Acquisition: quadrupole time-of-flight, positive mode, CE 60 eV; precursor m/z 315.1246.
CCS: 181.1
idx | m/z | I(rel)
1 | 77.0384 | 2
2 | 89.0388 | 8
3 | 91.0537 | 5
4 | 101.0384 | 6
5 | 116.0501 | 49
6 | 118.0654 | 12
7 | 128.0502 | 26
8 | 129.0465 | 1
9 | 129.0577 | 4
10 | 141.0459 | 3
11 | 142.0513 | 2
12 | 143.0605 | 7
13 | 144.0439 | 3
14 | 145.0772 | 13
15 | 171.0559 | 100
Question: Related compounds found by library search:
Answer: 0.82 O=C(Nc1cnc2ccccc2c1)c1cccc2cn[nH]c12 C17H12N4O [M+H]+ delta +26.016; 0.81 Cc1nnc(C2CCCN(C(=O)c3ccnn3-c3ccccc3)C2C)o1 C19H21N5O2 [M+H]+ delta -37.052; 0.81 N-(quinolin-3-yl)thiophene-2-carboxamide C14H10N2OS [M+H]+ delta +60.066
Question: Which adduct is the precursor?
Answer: [M+H]+
Question: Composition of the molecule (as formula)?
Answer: C19H14N4O
Question: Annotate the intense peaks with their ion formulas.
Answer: 171.0559 C10H7N2O+; 145.0772 C9H9N2+; 143.0605 C9H7N2+; 129.0577 C9H7N+; 128.0502 C9H6N+
Question: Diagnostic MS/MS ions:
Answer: 77.0384 = phenyl
Question: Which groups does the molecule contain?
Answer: urea, benzene ring, pyridine
Question: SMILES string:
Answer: O=C(Nc1cnc2ccccc2c1)Nc1cnc2ccccc2c1
Question: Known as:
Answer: 1,3-bis(quinolin-3-yl)urea
